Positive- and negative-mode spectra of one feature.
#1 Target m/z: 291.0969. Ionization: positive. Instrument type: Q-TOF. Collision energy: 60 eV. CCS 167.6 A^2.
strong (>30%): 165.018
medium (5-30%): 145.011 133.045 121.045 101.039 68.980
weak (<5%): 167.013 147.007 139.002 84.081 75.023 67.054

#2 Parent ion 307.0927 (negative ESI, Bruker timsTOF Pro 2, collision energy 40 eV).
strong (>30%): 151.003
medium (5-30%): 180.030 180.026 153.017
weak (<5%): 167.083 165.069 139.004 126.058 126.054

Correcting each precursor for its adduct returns 308.1002 from 291.0969 as [M+H-H2O]+; 308.1000 from 307.0927 as [M-H]-.
formula	C15H17FN2O2S
fragments	from the [M+H-H2O]+ precursor, 165.018 C9H6FS+; 145.011 C9H5S+
smiles	O=C(NCc1cc2cc(F)ccc2s1)NCC1(CO)CC1
name	1-[(5-fluoro-1-benzothiophen-2-yl)methyl]-3-{[1-(hydroxymethyl)cyclopropyl]methyl}urea
